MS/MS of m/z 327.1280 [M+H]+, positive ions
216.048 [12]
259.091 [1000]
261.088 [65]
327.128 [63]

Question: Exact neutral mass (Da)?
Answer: 326.1201
Question: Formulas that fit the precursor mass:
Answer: C17H18N4OS (+1.8 ppm), C14H16F6N2 (-3.2 ppm), C15H23N2O2PS (-3.3 ppm), C12H18F4N4S (+5.8 ppm), C19H16F2N2O (-7.2 ppm); 54 CHNOPSFCl formulas within 10 ppm
Question: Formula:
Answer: C17H18N4OS
Question: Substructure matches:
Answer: amide, benzene ring, imidazole, thiazole
Question: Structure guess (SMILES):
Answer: Cc1nc(Cc2ccccc2)sc1C(=O)NCCn1ccnc1
Question: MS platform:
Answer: Bruker timsTOF Pro 2
Question: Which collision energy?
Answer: 20 eV
Question: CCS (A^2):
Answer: 184.8
